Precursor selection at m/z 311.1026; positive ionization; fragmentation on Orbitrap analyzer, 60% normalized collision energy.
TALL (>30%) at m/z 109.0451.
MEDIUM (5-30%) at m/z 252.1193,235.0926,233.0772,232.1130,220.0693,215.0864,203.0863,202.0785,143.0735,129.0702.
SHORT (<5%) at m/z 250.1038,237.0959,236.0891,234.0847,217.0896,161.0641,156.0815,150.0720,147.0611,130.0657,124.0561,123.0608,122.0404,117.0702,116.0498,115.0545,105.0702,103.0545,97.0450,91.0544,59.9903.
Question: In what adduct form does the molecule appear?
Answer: [M+H]+
Question: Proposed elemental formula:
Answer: C18H15FN2S
Question: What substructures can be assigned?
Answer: benzene ring; aryl fluoride
Question: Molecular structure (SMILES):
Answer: C12=C(NC(=S)NC1c1ccc(F)cc1)c1ccccc1CC2
Question: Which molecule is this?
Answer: 4-(4-fluorophenyl)-3,4,5,6-tetrahydrobenzo[h]quinazoline-2(1H)-thione
